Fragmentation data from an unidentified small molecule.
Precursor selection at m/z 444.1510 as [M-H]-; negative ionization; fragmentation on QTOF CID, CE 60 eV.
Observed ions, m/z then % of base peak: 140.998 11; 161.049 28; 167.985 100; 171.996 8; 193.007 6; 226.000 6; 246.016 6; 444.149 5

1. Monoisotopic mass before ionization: 445.1580
2. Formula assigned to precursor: C20H25ClF2N3O4-
3. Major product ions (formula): 246.016 C10H7ClF2NO2-; 167.985 C7H3ClNO2-
4. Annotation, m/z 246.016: C10H7ClF2NO2-
5. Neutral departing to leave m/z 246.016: C10H18N2O2
6. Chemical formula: C20H26ClF2N3O4
7. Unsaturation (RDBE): 8
8. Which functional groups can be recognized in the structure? amide, tertiary amine, benzene ring, piperidine, morpholine, aryl chloride
9. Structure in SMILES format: CC(C(=O)Nc1ccc(OC(F)F)c(Cl)c1)N1CCC(C(=O)N2CCOCC2)CC1
